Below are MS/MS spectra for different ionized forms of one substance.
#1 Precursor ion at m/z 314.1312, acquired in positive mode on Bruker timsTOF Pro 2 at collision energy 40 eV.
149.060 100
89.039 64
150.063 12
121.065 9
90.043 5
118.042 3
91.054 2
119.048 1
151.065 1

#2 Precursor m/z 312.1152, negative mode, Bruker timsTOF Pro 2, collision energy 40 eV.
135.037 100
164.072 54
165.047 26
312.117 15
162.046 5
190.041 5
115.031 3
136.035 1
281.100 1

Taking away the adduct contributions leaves 313.1239 from 314.1312 as [M+H]+; 313.1225 from 312.1152 as [M-H]-.
Which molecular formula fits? C17H16FN3O2. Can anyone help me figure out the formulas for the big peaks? from the [M+H]+ precursor, 149.060 C9H9O2+; 121.065 C8H9O+; 89.039 C7H5+. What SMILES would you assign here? N(Cc1nc2cc(F)ccc2[nH]1)C(=O)c1ccc(COC)cc1.
